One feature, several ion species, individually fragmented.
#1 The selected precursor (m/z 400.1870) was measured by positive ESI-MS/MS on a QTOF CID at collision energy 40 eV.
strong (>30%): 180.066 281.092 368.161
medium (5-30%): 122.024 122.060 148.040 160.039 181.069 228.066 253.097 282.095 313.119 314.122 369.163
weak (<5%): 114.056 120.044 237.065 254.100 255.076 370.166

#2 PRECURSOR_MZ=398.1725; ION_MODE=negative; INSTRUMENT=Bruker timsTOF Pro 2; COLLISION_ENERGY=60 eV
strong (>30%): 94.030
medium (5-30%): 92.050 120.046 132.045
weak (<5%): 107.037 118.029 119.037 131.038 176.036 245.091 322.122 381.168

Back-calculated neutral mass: 399.1797 from 400.1870 as [M+H]+; 399.1798 from 398.1725 as [M-H]-.
- Based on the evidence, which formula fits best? C21H25N3O5
- Fragmentation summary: from the [M-H]- precursor, 132.045 C8H6NO-, 120.046 C7H6NO-, 94.030 C5H4NO-, 92.050 C6H6N-
- Give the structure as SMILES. COCCn1cc(C(=O)Nc2cccc(C(=O)N3CCOCC3)c2C)ccc1=O
